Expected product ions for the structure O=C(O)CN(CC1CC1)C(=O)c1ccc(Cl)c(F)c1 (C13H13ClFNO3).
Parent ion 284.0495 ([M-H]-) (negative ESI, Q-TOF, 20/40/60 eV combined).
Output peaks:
strong (>30%): 128.9909 [C6H3ClF-] 204.0831 [C12H11FNO-]
medium (5-30%): 108.9844 [C6H2Cl-] 171.0016 [C8H5ClFO-] 183.0377 184.0768 [C12H10NO-] 185.0048 212.0650 [C11H12ClFN-] 220.0534 [C12H11ClNO-] 240.0597 [C12H12ClFNO-] 284.0497 [C13H12ClFNO3-]
weak (<5%): 238.0440 [C12H10ClFNO-]
